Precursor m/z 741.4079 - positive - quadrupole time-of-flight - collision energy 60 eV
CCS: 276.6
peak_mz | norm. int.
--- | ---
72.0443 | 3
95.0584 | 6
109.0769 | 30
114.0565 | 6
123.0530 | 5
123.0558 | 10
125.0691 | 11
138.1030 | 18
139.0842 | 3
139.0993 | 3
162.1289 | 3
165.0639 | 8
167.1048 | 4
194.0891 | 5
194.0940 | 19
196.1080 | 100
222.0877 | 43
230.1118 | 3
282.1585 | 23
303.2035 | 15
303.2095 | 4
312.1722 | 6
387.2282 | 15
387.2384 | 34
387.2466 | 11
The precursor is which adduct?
[2M+H]+
What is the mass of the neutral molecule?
370.2005
What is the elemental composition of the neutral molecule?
C20H26N4O3
Precursor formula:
C40H53N8O6+
In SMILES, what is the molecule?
CCc1ccc(CC)c(NC(=O)C2OCC(=O)N(C)C2c2cnn(C)c2)c1
